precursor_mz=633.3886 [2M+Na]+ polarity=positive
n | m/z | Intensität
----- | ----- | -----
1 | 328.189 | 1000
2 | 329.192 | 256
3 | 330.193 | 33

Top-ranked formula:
C18H27NO3
Which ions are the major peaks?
328.189 C18H27NNaO3+
MS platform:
Bruker timsTOF Pro 2
Which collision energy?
40 eV
CCS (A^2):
246.1
